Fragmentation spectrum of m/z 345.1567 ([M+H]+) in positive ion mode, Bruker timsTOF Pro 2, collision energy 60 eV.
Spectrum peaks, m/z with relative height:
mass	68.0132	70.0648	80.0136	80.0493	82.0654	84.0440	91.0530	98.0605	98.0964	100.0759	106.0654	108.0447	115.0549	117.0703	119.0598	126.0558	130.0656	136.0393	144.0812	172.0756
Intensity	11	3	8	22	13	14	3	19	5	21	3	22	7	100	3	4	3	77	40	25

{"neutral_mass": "344.1485", "formula": "C17H20N4O4", "smiles": "CC1OCCN(C(=O)c2cc(C3CC3)no2)C1c1nc(C2CC2)no1", "name": "(2R,3S)-3-(3-cyclopropyl-1,2,4-oxadiazol-5-yl)-4-(3-cyclopropyl-1,2-oxazole-5-carbonyl)-2-methylmorpholine"}
